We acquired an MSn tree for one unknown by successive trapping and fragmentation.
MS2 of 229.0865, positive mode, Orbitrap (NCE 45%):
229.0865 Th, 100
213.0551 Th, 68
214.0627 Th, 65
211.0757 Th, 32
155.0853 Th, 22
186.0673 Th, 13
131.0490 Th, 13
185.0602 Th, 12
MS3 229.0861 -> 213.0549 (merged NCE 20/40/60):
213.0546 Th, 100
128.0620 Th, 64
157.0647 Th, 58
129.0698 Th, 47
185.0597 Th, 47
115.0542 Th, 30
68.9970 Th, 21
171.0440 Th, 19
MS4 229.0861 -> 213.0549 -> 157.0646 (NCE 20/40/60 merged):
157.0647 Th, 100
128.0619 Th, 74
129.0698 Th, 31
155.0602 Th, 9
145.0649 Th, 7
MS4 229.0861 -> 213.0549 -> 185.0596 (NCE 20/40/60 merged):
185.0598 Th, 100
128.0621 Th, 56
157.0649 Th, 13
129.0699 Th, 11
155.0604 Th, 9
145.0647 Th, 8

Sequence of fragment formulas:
C14H13O3+ -(CH4)-> C13H9O3+ -(C2O2)-> C11H9O+
C14H13O3+ -(CH4)-> C13H9O3+ -(CO)-> C12H9O2+
{"adduct": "[M+H]+", "formula": "C14H12O3", "class": "Phenylpropanoids and polyketides > Coumarins and derivatives", "name": "Xanthyletin", "smiles": "CC1(C)C=Cc2cc3ccc(=O)oc3cc2O1"}
